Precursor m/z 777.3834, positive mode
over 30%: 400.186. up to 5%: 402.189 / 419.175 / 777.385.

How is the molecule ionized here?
[2M+Na]+
Molecular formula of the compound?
C20H23N7O
Annotated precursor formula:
C40H46N14NaO2+
Note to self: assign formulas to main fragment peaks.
400.186 C20H23N7NaO+
Calculate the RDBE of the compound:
13
Instrument:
Bruker timsTOF Pro 2
CE:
20 eV
CCS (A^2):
259.6
